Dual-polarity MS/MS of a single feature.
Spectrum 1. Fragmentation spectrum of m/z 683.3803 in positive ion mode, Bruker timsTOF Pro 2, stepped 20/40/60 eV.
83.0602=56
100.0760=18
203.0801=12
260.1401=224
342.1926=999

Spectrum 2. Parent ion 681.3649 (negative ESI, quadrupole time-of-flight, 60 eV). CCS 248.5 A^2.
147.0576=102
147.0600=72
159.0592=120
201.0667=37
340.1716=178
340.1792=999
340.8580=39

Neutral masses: 341.1865 from 683.3803 as [2M+H]+; 341.1861 from 681.3649 as [2M-H]-.
Question: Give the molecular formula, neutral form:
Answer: C18H23N5O2
Question: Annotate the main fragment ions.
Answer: from the [2M-H]- precursor, 340.1792 C18H22N5O2-; 201.0667 C11H9N2O2-; 147.0576 C8H7N2O-
Question: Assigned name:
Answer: 3-(5-cyano-2,4-dimethyl-6-oxo-1,6-dihydropyridin-3-yl)-N-[3-(2-methyl-1H-imidazol-1-yl)propyl]propanamide
Question: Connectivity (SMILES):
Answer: Cc1[nH]c(=O)c(C#N)c(C)c1CCC(=O)NCCCn1ccnc1C
